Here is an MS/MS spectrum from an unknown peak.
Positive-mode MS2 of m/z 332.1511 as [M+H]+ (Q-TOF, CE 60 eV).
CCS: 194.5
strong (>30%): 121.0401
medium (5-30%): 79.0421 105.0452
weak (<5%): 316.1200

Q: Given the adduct [M+H]+, what is the neutral mass? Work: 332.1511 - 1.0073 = 331.1438 Da.
For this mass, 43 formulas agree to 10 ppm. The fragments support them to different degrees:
C11H19ClFN9 +0.7 ppm, 100%
C19H17N5O +1.6 ppm, 100%
C16H18FN5O2 -1.9 ppm, 100%
C17H22N3O2P -3.4 ppm, 100%
C14H17F4N5 +5.5 ppm, 100%
Fragment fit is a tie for C19H17N5O and C14H17F4N5. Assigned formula C19H17N5O (+1.6 ppm, RDBE 14).
MS2 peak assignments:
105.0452 C6H5N2+, loss of C13H13N3O
79.0421 C5H5N+, loss of C14H13N4O
Matched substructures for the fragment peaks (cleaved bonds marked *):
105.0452 *c1cc(C(C)C)n(*)n1
79.0421 *c1ccncc1
Solution: 4-{5-[1-phenyl-5-(propan-2-yl)-1H-pyrazol-3-yl]-1,2,4-oxadiazol-3-yl}pyridine (C19H17N5O), SMILES CC(C)c1cc(-c2nc(-c3ccncc3)no2)nn1-c1ccccc1.
